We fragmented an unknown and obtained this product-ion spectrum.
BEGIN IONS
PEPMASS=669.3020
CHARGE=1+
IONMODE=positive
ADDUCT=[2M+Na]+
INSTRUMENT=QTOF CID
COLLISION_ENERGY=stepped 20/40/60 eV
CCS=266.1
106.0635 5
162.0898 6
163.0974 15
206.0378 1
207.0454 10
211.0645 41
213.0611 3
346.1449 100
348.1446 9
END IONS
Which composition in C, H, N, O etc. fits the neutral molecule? C17H25NO3S. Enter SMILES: COc1ccc(C)cc1CS(=O)C(C)C(=O)NC1CCCC1.
